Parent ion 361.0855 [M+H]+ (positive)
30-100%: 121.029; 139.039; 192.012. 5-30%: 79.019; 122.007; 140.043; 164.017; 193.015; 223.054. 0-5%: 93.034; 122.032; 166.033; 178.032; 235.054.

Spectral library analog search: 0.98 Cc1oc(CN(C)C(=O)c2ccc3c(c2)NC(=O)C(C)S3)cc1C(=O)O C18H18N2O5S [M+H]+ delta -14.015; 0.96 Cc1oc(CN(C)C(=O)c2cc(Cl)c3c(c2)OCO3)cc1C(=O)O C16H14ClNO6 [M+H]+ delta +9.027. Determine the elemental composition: C17H16N2O5S. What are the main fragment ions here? 223.054 C10H11N2O2S+; 192.012 C9H6NO2S+; 164.017 C8H6NOS+; 139.039 C7H7O3+; 122.007 C6H4NS+; 121.029 C7H5O2+; 93.034 C6H5O+; 79.019 C5H3O+. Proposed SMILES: C(=O)(c1ccc2c(c1)NC(=O)CS2)N(C)Cc1cc(C(=O)O)c(C)o1. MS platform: Bruker timsTOF Pro 2. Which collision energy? 20/40/60 eV combined. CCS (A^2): 190.5.
